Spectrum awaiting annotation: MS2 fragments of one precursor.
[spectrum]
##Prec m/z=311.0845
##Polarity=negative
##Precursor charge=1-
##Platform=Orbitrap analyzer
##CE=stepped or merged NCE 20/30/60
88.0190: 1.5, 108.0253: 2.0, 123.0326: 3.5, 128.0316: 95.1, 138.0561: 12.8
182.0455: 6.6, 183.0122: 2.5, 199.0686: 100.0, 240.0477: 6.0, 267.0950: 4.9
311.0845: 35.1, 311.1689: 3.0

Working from [M-H]-: M = 311.0845 + 1.0073 = 312.0918 Da.
For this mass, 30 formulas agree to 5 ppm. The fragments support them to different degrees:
C14H14F2N2O4 -1.2 ppm, 99%
C9H15ClF2N6O2 +1.5 ppm, 93%
C8H15F2N6O3P +2.1 ppm, 94%
C11H15F3N2O5 -4.9 ppm, 94%
Chosen: C14H14F2N2O4. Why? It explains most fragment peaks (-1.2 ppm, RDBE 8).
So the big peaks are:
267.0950 C13H13F2N2O2-, loss of carbon dioxide (CO2)
199.0686 C9H9F2N2O-, loss of C5H4O3
182.0455 C8H8NO4-, loss of C6H5F2N
138.0561 C7H8NO2-, loss of C7H5F2NO2
128.0316 C6H4F2N-, loss of C8H9NO4
Suggested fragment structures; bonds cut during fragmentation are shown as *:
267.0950 *C1CC1C(=O)N(C)CC(=O)Nc1cc(F)cc(F)c1
199.0686 *N(C)CC(=O)Nc1cc(F)cc(F)c1
182.0455 *C(=O)CN(C)C(=O)C1CC1C(=O)O
128.0316 *Nc1cc(F)cc(F)c1
In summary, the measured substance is c1c(F)cc(F)cc1NC(=O)CN(C)C(=O)C1CC1C(=O)O, of composition C14H14F2N2O4.
Heads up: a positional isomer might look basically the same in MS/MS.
